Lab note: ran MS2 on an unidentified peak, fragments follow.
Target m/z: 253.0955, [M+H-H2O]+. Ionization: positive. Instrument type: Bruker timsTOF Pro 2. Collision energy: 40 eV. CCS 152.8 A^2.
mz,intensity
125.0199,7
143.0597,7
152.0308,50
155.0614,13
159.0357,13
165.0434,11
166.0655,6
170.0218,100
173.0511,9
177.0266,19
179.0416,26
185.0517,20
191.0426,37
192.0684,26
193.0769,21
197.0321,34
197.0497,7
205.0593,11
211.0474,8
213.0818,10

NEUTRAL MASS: 270.0980
PRECURSOR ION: C13H12F3N2+
FORMULA: C13H13F3N2O
GROUPS: alcohol; aniline nitrogen; nitrile; benzene ring; trifluoromethyl
SMILES: N#Cc1ccc(C(F)(F)F)c(NCC(O)C2CC2)c1
